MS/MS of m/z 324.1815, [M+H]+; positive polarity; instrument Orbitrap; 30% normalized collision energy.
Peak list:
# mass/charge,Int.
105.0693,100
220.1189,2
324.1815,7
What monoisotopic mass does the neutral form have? 323.1746. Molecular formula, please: C18H21N5O. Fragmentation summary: 105.0693 C8H9+. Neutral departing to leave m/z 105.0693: C10H13N5O. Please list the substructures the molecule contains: amide, benzene ring, pyrazole. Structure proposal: Cc1ccccc1Cn1nc(C)c(NC(=O)c2ccn(C)n2)c1C.
